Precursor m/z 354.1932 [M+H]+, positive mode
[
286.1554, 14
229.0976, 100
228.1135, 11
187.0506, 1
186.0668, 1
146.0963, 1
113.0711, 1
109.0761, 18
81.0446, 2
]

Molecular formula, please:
C19H23N5O2
Which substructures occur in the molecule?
amide, benzene ring, pyrazole
Assigned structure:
CC(C)c1cccc(-n2cc(O)c(C(=O)NCCCn3cccn3)n2)c1
Exam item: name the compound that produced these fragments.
4-hydroxy-1-[3-(propan-2-yl)phenyl]-N-[3-(1H-pyrazol-1-yl)propyl]-1H-pyrazole-3-carboxamide
Which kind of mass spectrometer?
Bruker timsTOF Pro 2
Which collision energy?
40 eV
Collision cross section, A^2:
197.7
